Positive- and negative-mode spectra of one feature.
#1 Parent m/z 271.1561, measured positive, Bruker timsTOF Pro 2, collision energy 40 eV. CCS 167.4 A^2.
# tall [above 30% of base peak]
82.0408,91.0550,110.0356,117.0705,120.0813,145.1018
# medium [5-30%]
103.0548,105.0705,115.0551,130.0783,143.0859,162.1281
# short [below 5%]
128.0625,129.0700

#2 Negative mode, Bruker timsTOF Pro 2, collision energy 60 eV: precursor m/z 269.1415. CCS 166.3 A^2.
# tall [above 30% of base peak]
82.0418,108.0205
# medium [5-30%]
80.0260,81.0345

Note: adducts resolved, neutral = 270.1488 from 271.1561 as [M+H]+, 270.1488 from 269.1415 as [M-H]-.
{"formula": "C15H18N4O", "fragments": "from the [M-H]- precursor, 108.0205 C4H2N3O-; 82.0418 C3H4N3-; 81.0345 C5H5O-; 80.0260 C3H2N3-", "smiles": "CC1CC(c2ccccc2)CN1C(=O)Cc1nc[nH]n1", "name": "1-(2-methyl-4-phenylpyrrolidin-1-yl)-2-(1H-1,2,4-triazol-3-yl)ethan-1-one"}
